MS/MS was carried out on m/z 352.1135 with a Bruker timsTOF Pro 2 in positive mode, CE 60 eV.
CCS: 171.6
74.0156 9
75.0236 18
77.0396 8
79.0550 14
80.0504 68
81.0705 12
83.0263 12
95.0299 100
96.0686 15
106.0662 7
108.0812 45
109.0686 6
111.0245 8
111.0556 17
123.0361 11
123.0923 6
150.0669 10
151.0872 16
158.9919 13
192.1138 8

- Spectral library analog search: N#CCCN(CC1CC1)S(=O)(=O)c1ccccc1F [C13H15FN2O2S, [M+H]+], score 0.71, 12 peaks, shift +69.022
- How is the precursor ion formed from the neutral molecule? [M+H]+
- What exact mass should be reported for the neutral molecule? 351.1053
- Formula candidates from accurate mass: C18H22ClNO2S (+0.7 ppm), C10H17F4N3O6 (+2.5 ppm), C16H18FN3O3S (+2.7 ppm), C12H18FN3O8 (-4.5 ppm); 94 CHNOPSFCl formulas within 10 ppm
- Formula: C16H18FN3O3S
- Which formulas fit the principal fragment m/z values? 158.9919 C6H4FO2S+; 111.0556 C5H7N2O+; 108.0812 C7H10N+; 96.0686 C5H8N2+; 95.0299 C6H4F+
- Functional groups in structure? sulfonamide; benzene ring; pyrrolidine; aryl fluoride
- Enter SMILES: c1(C23CCCC2CN(S(=O)(=O)c2ccccc2F)C3)nc(C)no1
- Substance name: 5-[(3aR,6aR)-2-(2-fluorobenzenesulfonyl)-octahydrocyclopenta[c]pyrrol-3a-yl]-3-methyl-1,2,4-oxadiazole
